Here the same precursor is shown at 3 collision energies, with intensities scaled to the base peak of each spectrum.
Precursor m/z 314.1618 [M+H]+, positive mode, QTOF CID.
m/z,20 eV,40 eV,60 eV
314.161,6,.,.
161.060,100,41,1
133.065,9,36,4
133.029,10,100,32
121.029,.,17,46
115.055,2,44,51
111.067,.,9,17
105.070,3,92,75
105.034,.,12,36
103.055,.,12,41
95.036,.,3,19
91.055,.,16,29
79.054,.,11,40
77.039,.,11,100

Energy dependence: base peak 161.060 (C10H9O2+) at low CE -> 77.039 (C6H5+) at high CE.
Molecular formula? C16H19N5O2. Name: 1-[2-(prop-2-en-1-yloxy)benzoyl]-4-(1H-1,2,4-triazol-3-yl)piperazine. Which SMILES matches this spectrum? C=CCOc1ccccc1C(=O)N1CCN(c2nc[nH]n2)CC1.
